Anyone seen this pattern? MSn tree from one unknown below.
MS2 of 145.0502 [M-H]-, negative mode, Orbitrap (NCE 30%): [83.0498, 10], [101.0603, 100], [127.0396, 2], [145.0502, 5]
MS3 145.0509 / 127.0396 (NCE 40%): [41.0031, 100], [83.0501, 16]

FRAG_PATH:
C6H9O4-, minus H2O gives C6H7O3-
FORMULA	C6H10O4
CLASS	Fatty acids and conjugates
SMILES	CC(CC(=O)O)CC(=O)O
NAME	3-METHYLGLUTARIC ACID
